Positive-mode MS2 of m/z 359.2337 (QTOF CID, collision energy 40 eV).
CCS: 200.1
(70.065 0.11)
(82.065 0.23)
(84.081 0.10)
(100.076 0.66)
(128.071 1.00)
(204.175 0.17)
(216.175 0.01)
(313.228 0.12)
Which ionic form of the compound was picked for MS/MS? [M+H]+
Candidate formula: C21H30N2O3
Fragment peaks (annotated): 128.071 C6H10NO2+, 100.076 C5H10NO+, 82.065 C5H8N+
Which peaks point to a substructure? 84.081 = tetrahydropyridinium (piperidine type), 70.065 = pyrrolinium (proline/pyrrolidine immonium)
Report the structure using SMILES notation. Cc1ccc(CCC2CCN(C(=O)CN3CCCC3C(=O)O)CC2)cc1
Name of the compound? 1-(2-{4-[2-(4-methylphenyl)ethyl]piperidin-1-yl}-2-oxoethyl)pyrrolidine-2-carboxylic acid
